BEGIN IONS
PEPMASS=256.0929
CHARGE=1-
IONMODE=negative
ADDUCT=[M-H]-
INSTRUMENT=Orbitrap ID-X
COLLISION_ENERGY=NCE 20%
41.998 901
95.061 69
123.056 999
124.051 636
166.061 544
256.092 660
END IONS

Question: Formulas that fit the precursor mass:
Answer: C13H20ClNS (-1.3 ppm), C11H16FN3OS (+1.4 ppm), C8H17F2N3O2S (-3.0 ppm), C10H15N3O5 (-3.9 ppm); 7 CHNOPSFCl formulas within 5 ppm
Question: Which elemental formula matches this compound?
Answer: C10H15N3O5
Question: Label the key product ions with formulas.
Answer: 166.061 C7H8N3O2-, 124.051 C5H6N3O-, 123.056 C6H7N2O-, 95.061 C5H7N2-, 41.998 CNO-
Question: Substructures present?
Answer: alcohol, pyrimidine
Question: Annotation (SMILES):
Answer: OC1C(CO)OC(n2cc(C)c(N)nc2=O)C1O
Question: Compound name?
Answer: 5-Methylcytidine
